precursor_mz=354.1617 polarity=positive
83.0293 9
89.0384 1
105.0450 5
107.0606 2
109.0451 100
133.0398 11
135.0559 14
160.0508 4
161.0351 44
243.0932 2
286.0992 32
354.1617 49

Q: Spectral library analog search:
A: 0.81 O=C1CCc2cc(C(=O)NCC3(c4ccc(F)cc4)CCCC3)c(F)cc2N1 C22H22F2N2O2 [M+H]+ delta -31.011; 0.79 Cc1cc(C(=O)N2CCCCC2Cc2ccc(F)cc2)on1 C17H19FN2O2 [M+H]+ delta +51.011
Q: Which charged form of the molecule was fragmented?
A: [M+H]+
Q: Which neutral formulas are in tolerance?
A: C14H25ClF5NO (-0.2 ppm), C13H25F5NO2P (+0.3 ppm), C13H20FN9S (-0.6 ppm), C20H20FN3O2 (+1.3 ppm), C19H25ClFNO2 (-3.9 ppm); 53 CHNOPSFCl formulas within 10 ppm
Q: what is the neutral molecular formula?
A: C20H20FN3O2
Q: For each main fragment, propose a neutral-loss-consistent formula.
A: 286.0992 C15H13FN3O2+; 161.0351 C8H5N2O2+; 109.0451 C7H6F+
Q: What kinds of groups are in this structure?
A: amide; benzene ring; imidazole; aryl fluoride
Q: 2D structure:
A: O=C(c1ccc2[nH]c(=O)[nH]c2c1)N(Cc1cccc(F)c1)C1CCCC1
Q: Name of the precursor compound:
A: N-cyclopentyl-N-[(3-fluorophenyl)methyl]-2-oxo-2,3-dihydro-1H-1,3-benzodiazole-5-carboxamide
Q: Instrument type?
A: Bruker timsTOF Pro 2
Q: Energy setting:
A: stepped 20/40/60 eV
Q: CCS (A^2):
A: 187.9
